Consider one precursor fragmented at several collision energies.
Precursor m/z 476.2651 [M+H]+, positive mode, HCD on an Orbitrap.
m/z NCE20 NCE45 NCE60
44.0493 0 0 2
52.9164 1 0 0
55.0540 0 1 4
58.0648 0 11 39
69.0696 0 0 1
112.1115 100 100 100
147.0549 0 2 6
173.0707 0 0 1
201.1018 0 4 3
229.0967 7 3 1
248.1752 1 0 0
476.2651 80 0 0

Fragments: 112.1115 C7H14N+; 58.0648 C3H8N+
Formula: C27H33N5O3
Smiles: O=C(CN1CCCCCC1)Nc1cccc(NC(=O)C2CCN(c3nc4ccccc4o3)CC2)c1
